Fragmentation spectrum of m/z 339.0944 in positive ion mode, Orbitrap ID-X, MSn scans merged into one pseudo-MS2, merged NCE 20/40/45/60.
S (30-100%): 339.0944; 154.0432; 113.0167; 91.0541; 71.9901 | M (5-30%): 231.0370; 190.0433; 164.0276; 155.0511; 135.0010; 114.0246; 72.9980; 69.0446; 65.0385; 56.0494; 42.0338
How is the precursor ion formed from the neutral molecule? [M+H]+
Molecular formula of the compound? C14H18N4O2S2
Structural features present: sulfonamide; benzene ring
Deduced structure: Cc1nsc(N(C)C2CN(S(=O)(=O)Cc3ccccc3)C2)n1
